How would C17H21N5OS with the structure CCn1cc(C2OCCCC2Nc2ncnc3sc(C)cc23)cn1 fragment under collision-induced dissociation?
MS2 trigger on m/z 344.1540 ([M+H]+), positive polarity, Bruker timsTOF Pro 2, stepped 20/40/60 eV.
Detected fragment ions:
Intense (>30%): [109.076 166.044 179.119 344.154]
Moderate (5-30%): [81.045 123.092 149.018 151.087 248.085]
Faint (<5%): [97.076 123.055 137.071]
